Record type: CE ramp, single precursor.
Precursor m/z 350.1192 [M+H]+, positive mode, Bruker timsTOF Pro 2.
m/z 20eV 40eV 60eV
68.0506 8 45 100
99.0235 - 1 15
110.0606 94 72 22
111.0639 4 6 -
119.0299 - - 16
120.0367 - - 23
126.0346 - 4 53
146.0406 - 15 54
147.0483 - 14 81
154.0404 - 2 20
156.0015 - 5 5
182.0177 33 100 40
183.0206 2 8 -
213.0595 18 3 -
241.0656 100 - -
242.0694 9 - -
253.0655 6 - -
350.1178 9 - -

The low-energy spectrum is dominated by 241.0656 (C10H11ClFN4+), the high-energy spectrum by 68.0506 (C4H6N+).
1. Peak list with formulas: 241.0656 C10H11ClFN4+; 154.0404 C9H4N3+; 110.0606 C6H8NO+; 68.0506 C4H6N+
2. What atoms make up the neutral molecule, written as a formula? C16H17ClFN5O
3. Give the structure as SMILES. C(c1cn(-c2ccc(F)c(Cl)c2)nn1)N(C)Cc1c(C)noc1C
